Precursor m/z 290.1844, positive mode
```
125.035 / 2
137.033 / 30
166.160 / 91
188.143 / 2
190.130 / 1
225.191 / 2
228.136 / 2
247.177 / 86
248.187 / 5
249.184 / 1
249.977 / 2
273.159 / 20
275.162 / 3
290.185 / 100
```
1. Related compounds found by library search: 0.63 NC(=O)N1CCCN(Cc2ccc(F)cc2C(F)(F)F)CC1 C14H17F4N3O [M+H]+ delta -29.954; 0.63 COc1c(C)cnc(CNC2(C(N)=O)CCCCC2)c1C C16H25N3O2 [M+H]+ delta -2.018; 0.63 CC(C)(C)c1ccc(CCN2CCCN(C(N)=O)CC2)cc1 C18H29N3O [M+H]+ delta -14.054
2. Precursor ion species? [M+Na]+
3. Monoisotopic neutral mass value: 267.1947
4. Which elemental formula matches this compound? C14H25N3O2
5. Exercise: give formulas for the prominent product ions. 273.159 C14H22N2NaO2+; 248.187 C13H25N2NaO+; 247.177 C13H24N2NaO+; 166.160 C11H20N+; 137.033 C4H6N2NaO2+
6. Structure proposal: C=CCN(CCC(=O)NC(N)=O)CC1CCCCC1
7. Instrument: Bruker timsTOF Pro 2
8. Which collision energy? 20 eV
9. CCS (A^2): 176.8
